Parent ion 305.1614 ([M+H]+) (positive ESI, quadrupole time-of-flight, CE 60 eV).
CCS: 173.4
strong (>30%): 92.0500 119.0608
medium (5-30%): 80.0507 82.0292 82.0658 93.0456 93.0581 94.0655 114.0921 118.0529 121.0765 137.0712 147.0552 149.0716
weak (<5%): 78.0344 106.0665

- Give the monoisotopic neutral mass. 304.1535
- Which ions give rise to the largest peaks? 119.0608 C7H7N2+, 118.0529 C7H6N2+, 93.0456 C5H5N2+, 92.0500 C6H6N+, 82.0658 C5H8N+
- Identify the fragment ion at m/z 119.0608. C7H7N2+
- Name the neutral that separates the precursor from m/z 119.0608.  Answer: C8H14N2O3
- Deduce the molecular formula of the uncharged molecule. C15H20N4O3
- Present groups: amide; methoxy; pyrrolidine; pyrimidine
- Identify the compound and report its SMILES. n1cc(C(=O)N2CCCC2(COC)C(N)=O)cnc1C1CC1
